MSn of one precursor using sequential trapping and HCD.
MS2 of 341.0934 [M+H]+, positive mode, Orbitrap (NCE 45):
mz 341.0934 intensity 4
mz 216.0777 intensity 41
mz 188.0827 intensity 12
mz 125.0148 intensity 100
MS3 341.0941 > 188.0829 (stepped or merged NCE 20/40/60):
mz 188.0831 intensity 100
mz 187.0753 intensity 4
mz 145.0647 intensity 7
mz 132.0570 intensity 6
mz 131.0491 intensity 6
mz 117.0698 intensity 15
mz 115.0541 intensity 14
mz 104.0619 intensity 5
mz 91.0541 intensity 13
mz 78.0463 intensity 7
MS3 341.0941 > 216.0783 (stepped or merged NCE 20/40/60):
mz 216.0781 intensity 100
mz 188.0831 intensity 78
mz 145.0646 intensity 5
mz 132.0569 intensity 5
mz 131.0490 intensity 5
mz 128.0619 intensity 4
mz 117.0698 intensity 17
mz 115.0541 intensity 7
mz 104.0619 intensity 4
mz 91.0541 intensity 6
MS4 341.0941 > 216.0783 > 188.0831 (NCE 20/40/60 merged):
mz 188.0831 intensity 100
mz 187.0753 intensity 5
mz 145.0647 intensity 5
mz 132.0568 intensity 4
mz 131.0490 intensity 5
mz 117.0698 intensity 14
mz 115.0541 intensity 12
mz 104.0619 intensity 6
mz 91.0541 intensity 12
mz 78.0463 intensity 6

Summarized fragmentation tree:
C20H18ClO3+ -(C8H6ClO)-> C12H12O2+
C20H18ClO3+ -(C7H6Cl)-> C13H12O3+ -(CO)-> C12H12O2+
formula	C20H17ClO3
smiles	O=c1oc2cc(OCc3ccccc3Cl)ccc2c2c1CCCC2
